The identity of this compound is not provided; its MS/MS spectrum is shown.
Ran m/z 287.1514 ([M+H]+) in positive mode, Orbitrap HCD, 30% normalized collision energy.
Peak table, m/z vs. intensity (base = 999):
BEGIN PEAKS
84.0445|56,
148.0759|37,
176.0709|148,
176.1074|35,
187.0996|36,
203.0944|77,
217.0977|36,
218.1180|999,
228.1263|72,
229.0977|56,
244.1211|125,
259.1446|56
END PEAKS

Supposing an [M+H]+ ion, M works out to 287.1514 - 1.0073 = 286.1441 Da.
For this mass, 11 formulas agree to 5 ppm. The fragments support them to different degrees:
C12H19FN4O3 0.0 ppm, 72%
C7H20ClFN8O +3.0 ppm, 24%
C15H18N4O2 +4.0 ppm, 100%
With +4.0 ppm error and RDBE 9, C15H18N4O2 fits the fragments better than the alternatives.
Working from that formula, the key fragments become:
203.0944 C12H13NO2+, loss of C3H6N3
187.0996 C12H13NO+, loss of C3H6N3O
176.1074 C11H14NO+, loss of C4H5N3O
176.0709 C10H10NO2+, loss of C5H9N3
148.0759 C9H10NO+, loss of C6H9N3O
84.0445 C4H6NO+, loss of C11H13N3O
We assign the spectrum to 7-methoxy-1-(1-methyl-1H-1,2,3-triazole-4-carbonyl)-2,3,4,5-tetrahydro-1H-1-benzazepine, formula C15H18N4O2, SMILES COc1ccc2c(c1)CCCCN2C(=O)c1cn(C)nn1.
